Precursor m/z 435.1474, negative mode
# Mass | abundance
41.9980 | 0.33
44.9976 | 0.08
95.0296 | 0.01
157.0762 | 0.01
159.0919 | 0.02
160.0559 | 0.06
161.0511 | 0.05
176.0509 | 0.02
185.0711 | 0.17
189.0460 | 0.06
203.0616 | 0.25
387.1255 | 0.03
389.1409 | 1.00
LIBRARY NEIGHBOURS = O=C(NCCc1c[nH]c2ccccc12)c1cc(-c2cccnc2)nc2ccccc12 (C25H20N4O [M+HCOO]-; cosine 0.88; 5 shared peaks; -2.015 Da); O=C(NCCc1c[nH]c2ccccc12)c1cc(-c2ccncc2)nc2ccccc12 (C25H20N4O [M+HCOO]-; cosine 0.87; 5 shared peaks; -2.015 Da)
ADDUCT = [M+HCOO]-
NEUTRAL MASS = 390.1492
CANDIDATE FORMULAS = C22H19FN4O2 (0.0 ppm), C16H26F4O4S (+1.0 ppm), C23H23N2O2P (-1.3 ppm); 64 CHNOPSFCl formulas within 5 ppm
FORMULA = C22H19FN4O2
SMILES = C(CNC(=O)Cn1cnc(-c2ccc(F)cc2)cc1=O)c1c[nH]c2ccccc12
INSTRUMENT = Orbitrap ID-X
COLLISION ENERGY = NCE 15/20/60 merged
